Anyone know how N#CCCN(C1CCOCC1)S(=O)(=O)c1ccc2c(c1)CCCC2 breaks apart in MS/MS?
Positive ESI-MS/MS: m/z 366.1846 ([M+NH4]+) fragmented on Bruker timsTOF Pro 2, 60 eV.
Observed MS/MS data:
m/z	intensidade (%)
67.055	8.2
85.065	16.7
91.055	100.0
103.055	4.3
115.055	9.7
116.063	24.9
129.071	22.6
131.086	90.7
Collision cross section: 189.9
